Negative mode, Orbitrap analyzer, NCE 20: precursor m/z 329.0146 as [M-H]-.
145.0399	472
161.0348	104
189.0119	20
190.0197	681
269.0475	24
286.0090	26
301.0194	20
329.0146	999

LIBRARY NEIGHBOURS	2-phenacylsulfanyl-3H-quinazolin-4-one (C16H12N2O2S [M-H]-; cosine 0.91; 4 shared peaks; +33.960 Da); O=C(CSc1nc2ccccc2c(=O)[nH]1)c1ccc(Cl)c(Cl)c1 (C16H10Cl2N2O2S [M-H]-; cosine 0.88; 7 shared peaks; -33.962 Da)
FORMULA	C16H11ClN2O2S
FRAGMENTS	145.0399 C8H5N2O-
SMILES	O=C(CSc1nc(=O)c2ccccc2[nH]1)c1ccc(Cl)cc1
